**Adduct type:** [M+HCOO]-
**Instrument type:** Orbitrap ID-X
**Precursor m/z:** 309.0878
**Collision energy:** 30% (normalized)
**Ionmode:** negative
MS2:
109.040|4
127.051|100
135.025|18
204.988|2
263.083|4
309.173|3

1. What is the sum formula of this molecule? C13H13FN2O3
2. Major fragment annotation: 263.083 C13H12FN2O3-; 127.051 C5H7N2O2-; 109.040 C5H5N2O-
3. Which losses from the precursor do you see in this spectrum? CH2O2 (formic acid from the adduct) to 263.083
4. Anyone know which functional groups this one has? amide; imide; benzene ring; aryl fluoride
5. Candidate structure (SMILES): C(C(=O)NC1CCC(=O)NC1=O)c1ccc(F)cc1
